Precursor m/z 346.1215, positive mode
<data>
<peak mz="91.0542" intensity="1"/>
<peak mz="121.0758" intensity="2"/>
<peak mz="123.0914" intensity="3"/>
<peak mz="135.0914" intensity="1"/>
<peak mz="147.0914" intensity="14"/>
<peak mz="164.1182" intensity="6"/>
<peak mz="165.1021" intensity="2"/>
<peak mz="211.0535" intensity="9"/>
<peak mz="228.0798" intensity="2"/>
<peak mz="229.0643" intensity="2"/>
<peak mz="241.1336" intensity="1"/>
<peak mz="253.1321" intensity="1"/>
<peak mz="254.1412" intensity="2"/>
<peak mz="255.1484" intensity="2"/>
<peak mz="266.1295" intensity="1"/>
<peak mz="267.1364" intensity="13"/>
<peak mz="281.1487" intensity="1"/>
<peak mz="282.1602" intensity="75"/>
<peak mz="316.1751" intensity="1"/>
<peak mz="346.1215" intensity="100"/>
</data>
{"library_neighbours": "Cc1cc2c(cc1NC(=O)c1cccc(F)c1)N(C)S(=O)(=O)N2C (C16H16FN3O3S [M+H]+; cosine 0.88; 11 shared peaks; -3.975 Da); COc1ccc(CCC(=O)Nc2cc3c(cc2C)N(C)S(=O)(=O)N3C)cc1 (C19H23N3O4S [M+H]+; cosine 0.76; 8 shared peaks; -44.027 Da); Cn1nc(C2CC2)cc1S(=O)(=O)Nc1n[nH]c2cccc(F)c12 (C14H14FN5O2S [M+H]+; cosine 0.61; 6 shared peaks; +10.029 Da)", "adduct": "[M+H]+", "candidate_formulas": "C18H12FN7 (+1.2 ppm), C17H19N3O3S (-1.4 ppm), C9H18ClF2N7O3 (+4.2 ppm); 36 CHNOPSFCl formulas within 5 ppm", "formula": "C17H19N3O3S", "fragments": "282.1602 C17H20N3O+; 267.1364 C16H17N3O+; 211.0535 C9H11N2O2S+; 164.1182 C9H14N3+; 147.0914 C9H11N2+", "groups": "amide, aniline nitrogen, sulfonamide, benzene ring", "smiles": "c1(C)cc2c(cc1NC(=O)Cc1ccccc1)N(C)S(=O)(=O)N2C", "instrument": "Orbitrap ID-X", "collision_energy": "NCE 20"}
